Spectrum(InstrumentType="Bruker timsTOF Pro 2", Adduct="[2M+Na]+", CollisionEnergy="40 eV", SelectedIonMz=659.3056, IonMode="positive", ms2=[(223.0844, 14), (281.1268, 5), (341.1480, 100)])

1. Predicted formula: C17H22N2O4
2. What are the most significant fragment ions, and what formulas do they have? 341.1480 C17H22N2NaO4+; 281.1268 C15H18N2NaO2+; 223.0844 C12H12N2NaO+
3. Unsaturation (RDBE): 8
4. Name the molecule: 1-methyl-1-[(5-methyl-2-oxo-1-phenylpyrrolidin-3-yl)carbamoyl]ethyl acetate
5. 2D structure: CC(=O)OC(C)(C)C(=O)NC1CC(C)N(c2ccccc2)C1=O
